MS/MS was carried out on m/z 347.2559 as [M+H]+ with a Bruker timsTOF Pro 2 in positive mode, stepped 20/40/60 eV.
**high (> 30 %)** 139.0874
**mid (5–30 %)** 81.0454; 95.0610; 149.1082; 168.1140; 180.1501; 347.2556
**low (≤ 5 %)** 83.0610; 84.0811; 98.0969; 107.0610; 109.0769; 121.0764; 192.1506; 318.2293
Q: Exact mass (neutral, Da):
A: 346.2481
Q: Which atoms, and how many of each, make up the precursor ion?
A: C18H31N6O+
Q: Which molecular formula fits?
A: C18H30N6O
Q: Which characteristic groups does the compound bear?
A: methoxy; secondary amine; tertiary amine; piperidine; pyrazole
Q: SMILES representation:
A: COCCn1cc(CNCC2CCCN(C)C2c2ccnn2C)cn1
